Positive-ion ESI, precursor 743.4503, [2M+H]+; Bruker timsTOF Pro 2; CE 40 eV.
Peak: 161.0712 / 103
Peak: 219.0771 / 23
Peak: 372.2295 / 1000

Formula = C21H29N3O3
Fragments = 372.2295 C21H30N3O3+; 161.0712 C9H9N2O+
Groups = ester, amide, pyridine, piperidine
Smiles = N1(C(=O)COC(=O)c2ccc(NC3CC3)nc2)CCC(C)C2CCCCC21
Name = 2-(4-methyl-decahydroquinolin-1-yl)-2-oxoethyl 6-(cyclopropylamino)pyridine-3-carboxylate
